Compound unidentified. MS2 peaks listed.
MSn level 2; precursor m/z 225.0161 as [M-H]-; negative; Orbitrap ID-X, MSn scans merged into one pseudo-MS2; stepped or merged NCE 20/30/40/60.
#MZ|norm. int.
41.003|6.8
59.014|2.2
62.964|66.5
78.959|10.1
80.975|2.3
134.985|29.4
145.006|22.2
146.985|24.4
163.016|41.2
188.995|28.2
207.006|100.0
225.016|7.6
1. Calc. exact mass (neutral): 226.0242
2. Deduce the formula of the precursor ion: C6H10O7P-
3. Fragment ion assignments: 207.006 C6H8O6P-, 188.995 C6H6O5P-, 163.016 C5H8O4P-, 134.985 C3H4O4P-, 62.964 O2P-
4. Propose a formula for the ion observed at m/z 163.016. C5H8O4P-
5. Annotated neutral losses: H2O (water) to 207.006; H4O2 (two waters) to 188.995
6. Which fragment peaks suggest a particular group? 78.959 = metaphosphate, 59.014 = acetate or sugar cross-ring ion
7. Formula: C6H11O7P
8. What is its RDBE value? 2
9. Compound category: Dicarboxylic acids and derivatives
10. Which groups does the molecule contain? carboxylic acid
11. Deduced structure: O=C(O)CCC(CP(=O)(O)O)C(=O)O
12. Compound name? 2-(phosphonomethyl)pentanedioic acid
